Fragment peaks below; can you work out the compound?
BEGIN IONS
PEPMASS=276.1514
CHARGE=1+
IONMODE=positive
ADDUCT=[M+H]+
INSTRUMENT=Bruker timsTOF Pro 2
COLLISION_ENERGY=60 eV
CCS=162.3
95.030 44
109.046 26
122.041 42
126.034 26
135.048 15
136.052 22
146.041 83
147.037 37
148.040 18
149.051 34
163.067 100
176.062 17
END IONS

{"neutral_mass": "275.1434", "precursor_ion": "C15H19FN3O+", "formula": "C15H18FN3O", "rdbe": "8", "groups": "aniline nitrogen; benzene ring; morpholine; pyrimidine; aryl fluoride", "smiles": "CCC1(C)CN(c2ncnc3ccc(F)cc23)CCO1"}
